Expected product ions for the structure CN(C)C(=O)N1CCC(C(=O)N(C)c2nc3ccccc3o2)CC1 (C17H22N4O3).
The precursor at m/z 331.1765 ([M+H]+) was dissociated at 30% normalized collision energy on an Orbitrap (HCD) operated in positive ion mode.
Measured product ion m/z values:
72.044/354 110.060/213 121.064/179 149.071/999 155.118/318 156.065/65 183.113/559 286.119/320
